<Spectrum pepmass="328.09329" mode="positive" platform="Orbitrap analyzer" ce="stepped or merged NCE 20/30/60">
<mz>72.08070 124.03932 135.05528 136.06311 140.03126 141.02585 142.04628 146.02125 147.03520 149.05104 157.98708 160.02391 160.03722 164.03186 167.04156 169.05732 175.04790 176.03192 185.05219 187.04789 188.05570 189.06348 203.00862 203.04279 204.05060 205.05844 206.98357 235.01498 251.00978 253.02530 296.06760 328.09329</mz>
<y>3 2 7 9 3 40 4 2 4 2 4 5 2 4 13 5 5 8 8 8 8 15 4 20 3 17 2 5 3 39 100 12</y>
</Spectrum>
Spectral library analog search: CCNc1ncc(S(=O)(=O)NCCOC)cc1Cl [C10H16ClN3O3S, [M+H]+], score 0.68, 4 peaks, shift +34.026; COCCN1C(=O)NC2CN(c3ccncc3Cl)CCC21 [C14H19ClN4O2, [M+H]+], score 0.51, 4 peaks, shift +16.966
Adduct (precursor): [M+H]+
Molecular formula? C11H16F3N3O3S
Precursor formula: C11H17F3N3O3S+
Exercise: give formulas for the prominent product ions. 296.06760 C10H13F3N3O2S+, 253.02530 C8H8F3N2O2S+, 205.05844 C8H8F3N2O+, 203.04279 C8H6F3N2O+, 189.06348 C8H8F3N2+, 185.05219 C8H7F2N2O+, 167.04156 C8H5F2N2+, 141.02585 C6H3F2N2+
Losses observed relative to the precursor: CH4O (methanol) to 296.06760
Propose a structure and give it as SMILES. CCNS(=O)(=O)c1ccc(C(F)(F)F)nc1NCCOC
